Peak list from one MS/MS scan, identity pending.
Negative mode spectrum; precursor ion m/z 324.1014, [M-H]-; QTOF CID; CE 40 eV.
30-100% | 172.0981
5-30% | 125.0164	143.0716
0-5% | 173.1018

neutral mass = 325.1081
precursor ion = C16H19ClNO4-
fragments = 172.0981 C8H14NO3-, 143.0716 C7H11O3-, 125.0164 C7H6Cl-
formula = C16H20ClNO4
rdbe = 7
groups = carboxylic acid, amide, benzene ring, aryl chloride
smiles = O=C(O)C(CNC(=O)Cc1ccccc1Cl)C1CCOCC1
name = 3-[2-(2-chlorophenyl)acetamido]-2-(oxan-4-yl)propanoic acid
